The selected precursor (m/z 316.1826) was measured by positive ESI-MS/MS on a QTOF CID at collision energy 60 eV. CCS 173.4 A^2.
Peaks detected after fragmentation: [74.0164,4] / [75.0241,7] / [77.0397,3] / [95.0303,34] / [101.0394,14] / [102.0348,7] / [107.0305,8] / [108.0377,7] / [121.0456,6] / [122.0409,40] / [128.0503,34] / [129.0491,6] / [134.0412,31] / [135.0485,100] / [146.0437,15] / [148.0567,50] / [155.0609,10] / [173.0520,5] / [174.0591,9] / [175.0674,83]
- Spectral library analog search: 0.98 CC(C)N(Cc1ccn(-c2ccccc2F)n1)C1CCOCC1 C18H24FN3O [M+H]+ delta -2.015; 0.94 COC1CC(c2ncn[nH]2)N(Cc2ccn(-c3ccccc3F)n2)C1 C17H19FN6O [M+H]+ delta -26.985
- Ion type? [M+H]+
- State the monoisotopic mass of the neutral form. 315.1747
- Molecular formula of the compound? C18H22FN3O
- Peak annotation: 175.0674 C10H8FN2+; 174.0591 C10H7FN2+; 173.0520 C10H6FN2+; 155.0609 C10H7N2+; 95.0303 C6H4F+
- Inferred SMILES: Fc1ccccc1-n1ccc(CN2CCCC3(CCOC3)C2)n1
- Name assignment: 7-{[1-(2-fluorophenyl)-1H-pyrazol-3-yl]methyl}-2-oxa-7-azaspiro[4.5]decane
